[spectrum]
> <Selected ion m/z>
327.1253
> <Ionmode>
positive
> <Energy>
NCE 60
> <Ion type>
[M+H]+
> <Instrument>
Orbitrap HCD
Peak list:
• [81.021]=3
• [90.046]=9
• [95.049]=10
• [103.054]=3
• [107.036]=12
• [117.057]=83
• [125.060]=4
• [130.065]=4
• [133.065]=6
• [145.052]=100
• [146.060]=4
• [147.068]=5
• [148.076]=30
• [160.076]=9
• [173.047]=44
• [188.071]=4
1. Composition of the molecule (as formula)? C17H15FN4O2
2. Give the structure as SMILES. COc1ccc(-n2nnc(C(=O)Nc3ccccc3F)c2C)cc1
